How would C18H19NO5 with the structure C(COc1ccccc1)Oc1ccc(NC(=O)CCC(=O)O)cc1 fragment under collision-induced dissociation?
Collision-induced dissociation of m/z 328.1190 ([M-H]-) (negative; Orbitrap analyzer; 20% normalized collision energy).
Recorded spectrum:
m/z 328.119 1.00 = C18H18NO5-; 99.009 0.66 = C4H3O3-; 310.109 0.23 = C18H16NO4-; 163.064 0.22 = C9H9NO2-; 284.130 0.11 = C17H18NO3-; 107.038 0.04 = C6H5NO-; 207.054 0.02 = C10H9NO4-; 93.035 0.02 = C6H5O-.
